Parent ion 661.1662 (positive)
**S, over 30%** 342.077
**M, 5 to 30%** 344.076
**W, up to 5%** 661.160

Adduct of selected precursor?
[2M+Na]+
Empirical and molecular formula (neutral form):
C16H17NO4S
Compute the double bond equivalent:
9
Instrument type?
Bruker timsTOF Pro 2
Which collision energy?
20 eV
Collision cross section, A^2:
239.9
